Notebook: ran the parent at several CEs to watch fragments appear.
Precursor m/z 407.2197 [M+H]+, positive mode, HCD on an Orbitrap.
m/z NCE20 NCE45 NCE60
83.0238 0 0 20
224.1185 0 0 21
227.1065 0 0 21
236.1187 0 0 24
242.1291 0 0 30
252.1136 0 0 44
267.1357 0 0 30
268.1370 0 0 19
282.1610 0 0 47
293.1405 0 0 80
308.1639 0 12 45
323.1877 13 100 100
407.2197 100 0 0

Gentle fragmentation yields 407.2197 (C22H27N6O2+) as the main ion, while stronger fragmentation makes 323.1877 (C19H23N4O+) the main ion.
Fragments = 323.1877 C19H23N4O+; 293.1405 C17H17N4O+; 267.1357 C14H15N6+; 252.1136 C15H14N3O+; 236.1187 C15H14N3+; 224.1185 C14H14N3+; 83.0238 C3H3N2O+
Formula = C22H26N6O2
Class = Azoles
Name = Verucerfont
Smiles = c1(OC)ccc(-c2c(C)nn3c(NC(CC)c4nc(C)no4)cc(C)nc23)c(C)c1
